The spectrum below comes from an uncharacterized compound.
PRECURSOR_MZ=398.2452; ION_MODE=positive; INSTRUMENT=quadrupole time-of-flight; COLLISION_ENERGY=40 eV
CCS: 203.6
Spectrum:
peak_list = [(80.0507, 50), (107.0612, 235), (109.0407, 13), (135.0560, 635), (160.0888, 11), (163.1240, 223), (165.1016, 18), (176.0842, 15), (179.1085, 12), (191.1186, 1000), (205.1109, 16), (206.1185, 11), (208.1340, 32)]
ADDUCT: [M+H]+
FORMULA: C23H31N3O3
SMILES: COc1cc(OC)cc(C2CCN(C(=O)c3cnn(CC(C)C)c3C3CC3)C2)c1
NAME: 5-cyclopropyl-4-[3-(3,5-dimethoxyphenyl)pyrrolidine-1-carbonyl]-1-(2-methylpropyl)-1H-pyrazole
